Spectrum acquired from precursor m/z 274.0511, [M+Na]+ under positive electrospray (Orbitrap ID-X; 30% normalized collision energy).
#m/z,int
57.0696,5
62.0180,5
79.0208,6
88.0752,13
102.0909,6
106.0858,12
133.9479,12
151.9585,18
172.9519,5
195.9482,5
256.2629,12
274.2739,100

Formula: C12H13NO3S
Diagnostic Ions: 57.0696 = butyl cation
Smiles: CC(C)C(C(=O)O)n1sc2ccccc2c1=O
